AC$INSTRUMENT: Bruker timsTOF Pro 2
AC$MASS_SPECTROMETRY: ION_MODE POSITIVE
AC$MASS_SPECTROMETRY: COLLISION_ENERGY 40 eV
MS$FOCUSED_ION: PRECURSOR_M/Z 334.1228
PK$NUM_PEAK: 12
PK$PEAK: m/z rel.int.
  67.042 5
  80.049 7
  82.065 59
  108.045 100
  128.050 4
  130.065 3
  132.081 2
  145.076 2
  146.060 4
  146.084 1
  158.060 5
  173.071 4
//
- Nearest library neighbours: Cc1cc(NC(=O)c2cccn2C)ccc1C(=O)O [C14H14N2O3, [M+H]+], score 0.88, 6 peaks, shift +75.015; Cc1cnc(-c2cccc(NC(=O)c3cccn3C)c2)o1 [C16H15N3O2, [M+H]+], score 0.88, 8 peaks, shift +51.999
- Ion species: [M+H]+
- neutral_monoisotopic_mass: 333.1147
- Empirical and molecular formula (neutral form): C16H19N3O3S
- Structure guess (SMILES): Cn1cccc1C(=O)Nc1cccc2c1CCN(S(C)(=O)=O)C2
